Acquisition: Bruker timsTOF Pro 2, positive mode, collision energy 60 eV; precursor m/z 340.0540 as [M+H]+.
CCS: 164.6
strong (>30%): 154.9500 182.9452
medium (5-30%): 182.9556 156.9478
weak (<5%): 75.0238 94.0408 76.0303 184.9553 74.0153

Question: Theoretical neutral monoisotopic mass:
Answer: 339.0470
Question: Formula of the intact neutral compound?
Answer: C15H18BrNO3
Question: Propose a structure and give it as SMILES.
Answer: O=C(O)CC1CCCN(C(=O)c2ccccc2Br)CC1
